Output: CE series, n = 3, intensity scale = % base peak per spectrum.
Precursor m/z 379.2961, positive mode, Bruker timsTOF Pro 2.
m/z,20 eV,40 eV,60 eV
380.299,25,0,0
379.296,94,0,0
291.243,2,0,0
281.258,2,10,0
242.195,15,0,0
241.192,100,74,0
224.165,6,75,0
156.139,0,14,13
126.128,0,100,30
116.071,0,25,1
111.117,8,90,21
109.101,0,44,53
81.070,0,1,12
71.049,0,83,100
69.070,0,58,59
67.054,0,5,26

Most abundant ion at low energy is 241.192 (C13H25N2O2+); at high energy it is 71.049 (C4H7O+).
Precursor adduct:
[M+H]+
Dominant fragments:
241.192 C13H25N2O2+, 224.165 C13H22NO2+, 156.139 C9H18NO+, 126.128 C8H16N+, 116.071 C5H10NO2+, 111.117 C8H15+, 109.101 C8H13+, 81.070 C6H9+
What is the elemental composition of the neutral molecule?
C22H38N2O3
Best-matching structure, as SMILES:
CCC1CCC(C(=O)NCC2CCC(CNC(=O)C3CCCO3)CC2)CC1
